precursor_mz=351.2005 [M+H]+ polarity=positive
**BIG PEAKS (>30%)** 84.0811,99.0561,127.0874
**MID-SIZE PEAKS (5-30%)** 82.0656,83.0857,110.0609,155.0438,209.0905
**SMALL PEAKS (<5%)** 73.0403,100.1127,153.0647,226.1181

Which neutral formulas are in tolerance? C15H25F3N4O2 (+0.8 ppm), C17H28F2O5 (+7.8 ppm), C10H26N10O2S (-8.2 ppm), C13H27FN6O2S (+9.1 ppm), C14H27FN4O5 (-9.5 ppm); 35 CHNOPSFCl formulas within 10 ppm. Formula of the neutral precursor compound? C15H25F3N4O2. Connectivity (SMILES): O=C(NC1CCCCC1)NC1CCN(C(=O)NCC(F)(F)F)CC1. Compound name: 4-[(cyclohexylcarbamoyl)amino]-N-(2,2,2-trifluoroethyl)piperidine-1-carboxamide. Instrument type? Bruker timsTOF Pro 2. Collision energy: 40 eV. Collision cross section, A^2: 178.6.
